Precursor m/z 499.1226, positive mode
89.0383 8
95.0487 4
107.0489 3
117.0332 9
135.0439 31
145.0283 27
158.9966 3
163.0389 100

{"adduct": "[M+H-H2O]+", "neutral_mass": "516.1268", "candidate_formulas": "C17H34ClFO10S2 (-1.4 ppm), C25H24O12 (-1.7 ppm), C13H30ClFN6O8S2 (+3.8 ppm), C20H18F6N8S (-4.0 ppm); 284 CHNOPSFCl formulas within 5 ppm", "formula": "C25H24O12", "fragments": "163.0389 C9H7O3+; 145.0283 C9H5O2+; 135.0439 C8H7O2+; 117.0332 C8H5O+; 107.0489 C7H7O+; 95.0487 C6H7O+; 89.0383 C7H5+", "np_class": "Shikimates and Phenylpropanoids > Phenylpropanoids (C6-C3)", "name": "Dicaffeoylquinic acid", "smiles": "c1c(C=CC(=O)OC2CC(O)(C(=O)O)CC(OC(=O)C=Cc3ccc(O)c(O)c3)C2O)ccc(O)c1O", "reported_from": "Ipomoea batatas, Solidago canadensis and others", "instrument": "Orbitrap ID-X", "collision_energy": "60% (normalized)"}
